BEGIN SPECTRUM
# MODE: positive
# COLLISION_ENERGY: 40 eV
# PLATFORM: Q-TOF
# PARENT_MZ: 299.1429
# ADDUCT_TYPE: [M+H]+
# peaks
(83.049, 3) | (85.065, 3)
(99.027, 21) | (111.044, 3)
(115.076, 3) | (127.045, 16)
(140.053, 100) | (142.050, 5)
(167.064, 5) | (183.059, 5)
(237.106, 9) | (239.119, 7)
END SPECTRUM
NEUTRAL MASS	298.1351
PRECURSOR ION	C14H23N2O3S+
FRAGMENTS	237.106 C12H17N2OS+, 140.053 C7H10NS+, 127.045 C6H9NS+
FORMULA	C14H22N2O3S
RDBE	5
GROUPS	amide, methoxy, thiazole
SMILES	COC1(C(=O)NCCc2sc(C)nc2C)CCOCC1
